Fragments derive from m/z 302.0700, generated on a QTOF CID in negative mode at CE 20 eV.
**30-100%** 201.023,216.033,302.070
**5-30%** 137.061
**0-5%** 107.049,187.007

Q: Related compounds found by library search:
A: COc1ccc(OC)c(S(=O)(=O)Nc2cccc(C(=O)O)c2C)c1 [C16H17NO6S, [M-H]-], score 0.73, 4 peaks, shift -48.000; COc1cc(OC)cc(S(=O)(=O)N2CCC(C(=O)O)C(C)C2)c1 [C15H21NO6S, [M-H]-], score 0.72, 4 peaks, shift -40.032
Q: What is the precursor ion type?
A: [M-H]-
Q: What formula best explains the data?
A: C12H17NO6S
Q: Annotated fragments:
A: 216.033 C8H10NO4S-; 201.023 C8H9O4S-; 137.061 C8H9O2-
Q: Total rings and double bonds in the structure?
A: 5
Q: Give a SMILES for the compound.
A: CCC(NS(=O)(=O)c1ccc(OC)cc1OC)C(=O)O
Q: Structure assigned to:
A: (2R)-2-(2,4-dimethoxybenzenesulfonamido)butanoic acid
